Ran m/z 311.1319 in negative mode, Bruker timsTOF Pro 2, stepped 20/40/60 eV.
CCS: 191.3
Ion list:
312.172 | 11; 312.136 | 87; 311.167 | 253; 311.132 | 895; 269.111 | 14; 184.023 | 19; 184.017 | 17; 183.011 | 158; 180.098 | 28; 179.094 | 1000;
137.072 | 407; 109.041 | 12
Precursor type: [M-H]-. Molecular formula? C14H18F2N4O2. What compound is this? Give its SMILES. Nc1nc(O)cc(C2CCN(C(=O)CC3CC(F)(F)C3)C2)n1. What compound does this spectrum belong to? 1-[3-(2-amino-6-hydroxypyrimidin-4-yl)pyrrolidin-1-yl]-2-(3,3-difluorocyclobutyl)ethan-1-one.
